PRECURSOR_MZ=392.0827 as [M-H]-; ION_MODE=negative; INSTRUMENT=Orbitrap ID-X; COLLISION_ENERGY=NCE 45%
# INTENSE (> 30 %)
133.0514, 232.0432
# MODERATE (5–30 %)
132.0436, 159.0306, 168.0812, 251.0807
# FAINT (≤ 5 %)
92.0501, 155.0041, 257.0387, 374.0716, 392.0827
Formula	C19H15N5O3S
Smiles	O=C(Nc1nc2ccncc2[nH]1)c1ccc(NS(=O)(=O)c2ccccc2)cc1
